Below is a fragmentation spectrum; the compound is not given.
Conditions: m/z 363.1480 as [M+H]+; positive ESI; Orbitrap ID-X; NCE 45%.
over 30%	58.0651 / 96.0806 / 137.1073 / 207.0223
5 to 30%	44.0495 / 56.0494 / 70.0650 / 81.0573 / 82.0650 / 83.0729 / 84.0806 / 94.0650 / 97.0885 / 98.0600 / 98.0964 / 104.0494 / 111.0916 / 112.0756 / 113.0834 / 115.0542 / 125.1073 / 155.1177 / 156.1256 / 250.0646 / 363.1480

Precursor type [M+H]+; M(neutral) = 363.1480 - 1.0073 = 362.1407 Da.
47 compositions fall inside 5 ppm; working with C17H22N4O3S (-1.5 ppm; RDBE 9).
Major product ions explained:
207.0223 C9H7N2O2S+, loss of C8H16N2O
137.1073 C8H13N2+, loss of C9H10N2O3S
96.0806 C6H10N+, loss of C11H13N3O3S
83.0729 C5H9N+, loss of C12H14N3O3S
58.0651 C3H8N+, loss of C14H15N3O3S
Structural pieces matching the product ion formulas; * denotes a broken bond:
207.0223 *S(=O)(=O)c1cnn(-c2ccccc2)c1
96.0806 *C1CCN(C)CC1*
Solution: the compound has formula C17H22N4O3S and SMILES CN1CCC2OCCN(S(=O)(=O)c3cnn(-c4ccccc4)c3)C2C1.
